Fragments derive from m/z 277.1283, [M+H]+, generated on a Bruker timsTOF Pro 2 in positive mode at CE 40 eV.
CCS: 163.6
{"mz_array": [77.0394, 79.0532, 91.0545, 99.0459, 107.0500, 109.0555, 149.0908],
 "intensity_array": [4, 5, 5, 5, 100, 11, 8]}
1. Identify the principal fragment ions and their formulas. 107.0500 C7H7O+; 91.0545 C7H7+; 79.0532 C6H7+
2. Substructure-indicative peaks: 91.0545 = benzyl/tropylium; 77.0394 = phenyl
3. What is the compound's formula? C13H16N4O3
4. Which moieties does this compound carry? amide; benzene ring
5. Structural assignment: CC(C)Oc1ccccc1CNC(=O)c1nc(=O)[nH][nH]1
